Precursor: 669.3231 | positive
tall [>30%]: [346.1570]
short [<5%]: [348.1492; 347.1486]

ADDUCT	[2M+Na]+
NEUTRAL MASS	323.1667
FORMULA	C16H25N3O2S
PRECURSOR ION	C32H50N6NaO4S2+
INSTRUMENT	Bruker timsTOF Pro 2
COLLISION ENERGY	20 eV
CCS	250.5
